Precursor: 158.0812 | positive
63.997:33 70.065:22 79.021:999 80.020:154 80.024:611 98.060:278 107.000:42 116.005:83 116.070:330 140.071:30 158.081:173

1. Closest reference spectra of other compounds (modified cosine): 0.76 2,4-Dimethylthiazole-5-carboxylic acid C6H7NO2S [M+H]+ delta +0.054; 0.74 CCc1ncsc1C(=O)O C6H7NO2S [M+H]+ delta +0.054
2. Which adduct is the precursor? [M+H]+
3. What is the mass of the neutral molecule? 157.0739
4. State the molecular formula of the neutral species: C7H11NO3
5. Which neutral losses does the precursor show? C2H2O (ketene) to 116.070
6. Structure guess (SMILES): C1CC(C(=O)O)CN1C(C)=O
7. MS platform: Orbitrap ID-X
8. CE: 20% (normalized)
